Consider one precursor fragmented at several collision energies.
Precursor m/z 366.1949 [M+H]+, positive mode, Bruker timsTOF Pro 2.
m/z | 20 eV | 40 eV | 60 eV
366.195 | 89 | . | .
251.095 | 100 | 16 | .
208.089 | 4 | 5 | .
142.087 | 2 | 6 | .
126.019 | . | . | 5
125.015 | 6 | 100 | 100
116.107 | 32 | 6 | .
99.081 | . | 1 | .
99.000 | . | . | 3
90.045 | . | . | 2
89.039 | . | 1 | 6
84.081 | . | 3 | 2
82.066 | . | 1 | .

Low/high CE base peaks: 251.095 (C13H16ClN2O+) / 125.015 (C7H6Cl+).
Give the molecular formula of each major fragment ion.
251.095 C13H16ClN2O+, 125.015 C7H6Cl+, 116.107 C6H14NO+
Predicted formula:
C19H28ClN3O2
Suggested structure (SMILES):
c1(CN2CCC(NC(=O)N3CCC(COC)C3)CC2)ccc(Cl)cc1
